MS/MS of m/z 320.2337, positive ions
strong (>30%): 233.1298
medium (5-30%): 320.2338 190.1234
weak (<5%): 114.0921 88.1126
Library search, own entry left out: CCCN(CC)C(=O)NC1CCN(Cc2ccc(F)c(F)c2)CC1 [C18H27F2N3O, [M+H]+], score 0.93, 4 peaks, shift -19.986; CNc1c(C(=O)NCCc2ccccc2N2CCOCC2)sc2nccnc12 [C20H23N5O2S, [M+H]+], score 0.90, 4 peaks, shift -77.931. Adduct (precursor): [M+H]+. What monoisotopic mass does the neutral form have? 319.2260. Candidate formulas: C18H29N3O2 (+1.4 ppm), C16H34NO3P (-3.8 ppm), C13H27F2N7 (-10.0 ppm); 11 CHNOPSFCl formulas within 10 ppm. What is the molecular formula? C18H29N3O2. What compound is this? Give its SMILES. CCCN(CC)C(=O)NC1CCCN(c2cccc(OC)c2)C1. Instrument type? Bruker timsTOF Pro 2. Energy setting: 20 eV. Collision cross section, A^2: 187.3.
